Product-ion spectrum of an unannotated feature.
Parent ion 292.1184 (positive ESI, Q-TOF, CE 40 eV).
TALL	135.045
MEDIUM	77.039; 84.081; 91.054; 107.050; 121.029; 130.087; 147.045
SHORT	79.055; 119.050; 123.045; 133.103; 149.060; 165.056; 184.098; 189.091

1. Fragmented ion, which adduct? [M+H]+
2. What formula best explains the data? C15H17NO5
3. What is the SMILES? O=C(O)CN(CC1CC1)C(=O)C1COc2ccccc2O1
